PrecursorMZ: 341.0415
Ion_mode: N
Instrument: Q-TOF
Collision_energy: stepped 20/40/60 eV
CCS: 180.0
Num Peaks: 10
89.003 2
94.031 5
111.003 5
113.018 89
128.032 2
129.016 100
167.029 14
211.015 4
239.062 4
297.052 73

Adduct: [M-H]-
Neutral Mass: 342.0486
Precursor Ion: C14H11F2N2O4S-
Fragments: 297.052 C13H11F2N2O2S-, 129.016 C6H3F2O-, 113.018 C4H5N2S-
Neutral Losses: CO2 (carbon dioxide) to 297.052
Formula: C14H12F2N2O4S
Rdbe: 9
Groups: carboxylic acid; amide; benzene ring; thiazole; aryl fluoride
Smiles: CC(Oc1ccc(F)c(F)c1)C(=O)NCc1nc(C(=O)O)cs1
